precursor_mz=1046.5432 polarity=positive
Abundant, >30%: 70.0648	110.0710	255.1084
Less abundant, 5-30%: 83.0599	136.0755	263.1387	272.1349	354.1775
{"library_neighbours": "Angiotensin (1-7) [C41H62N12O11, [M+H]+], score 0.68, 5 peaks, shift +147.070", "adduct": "[M+H]+", "neutral_mass": "1045.5345", "formula": "C50H71N13O12", "fragments": "272.1349 C10H18N5O4+; 255.1084 C10H15N4O4+; 136.0755 C8H10NO+; 110.0710 C5H8N3+; 70.0648 C4H8N+", "rdbe": "22", "class": "Organic acids and derivatives > Carboxylic acids and derivatives > Amino acids, peptides, and analogues", "name": "Angiotensin ii", "smiles": "CCC(C)C(NC(=O)C(Cc1ccc(O)cc1)NC(=O)C(NC(=O)C(CCCN=C(N)N)NC(=O)C(N)CC(=O)O)C(C)C)C(=O)NC(Cc1cnc[nH]1)C(=O)N1CCCC1C(=O)NC(Cc1ccccc1)C(=O)O", "instrument": "Orbitrap ID-X", "collision_energy": "NCE 45"}
